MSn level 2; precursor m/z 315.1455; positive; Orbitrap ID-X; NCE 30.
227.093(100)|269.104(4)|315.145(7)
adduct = [M+H]+
formula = C16H18N4O3
precursor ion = C16H19N4O3+
fragments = 269.104 C14H13N4O2+; 227.093 C12H11N4O+
neutral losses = C2H6O (ethanol) to 269.104
smiles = CCOC(=O)CCc1c(C)[nH]n(-c2nc3ccccc3[nH]2)c1=O
